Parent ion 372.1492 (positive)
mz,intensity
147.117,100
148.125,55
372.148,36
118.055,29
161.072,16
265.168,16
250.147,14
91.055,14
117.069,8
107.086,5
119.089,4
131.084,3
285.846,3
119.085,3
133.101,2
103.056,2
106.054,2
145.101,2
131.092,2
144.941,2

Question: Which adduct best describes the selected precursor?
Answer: [M+H]+
Question: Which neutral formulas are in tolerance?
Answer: C18H18F5N3 (-0.4 ppm), C18H27ClNO3P (+0.6 ppm), C18H21N5O2S (+0.9 ppm), C15H22FN5O3S (-2.2 ppm); 81 CHNOPSFCl formulas within 10 ppm
Question: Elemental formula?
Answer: C18H21N5O2S
Question: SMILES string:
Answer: Cc1c(C)c(C)c(S(=O)(=O)Nc2cccc(-c3nnn[nH]3)c2)c(C)c1C
Question: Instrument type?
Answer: Bruker timsTOF Pro 2
Question: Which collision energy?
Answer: stepped 20/40/60 eV
Question: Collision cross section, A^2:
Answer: 201.8
